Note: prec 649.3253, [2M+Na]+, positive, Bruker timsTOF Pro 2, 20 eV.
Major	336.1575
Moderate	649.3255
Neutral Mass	313.1678
Formula	C19H23NO3
Rdbe	9
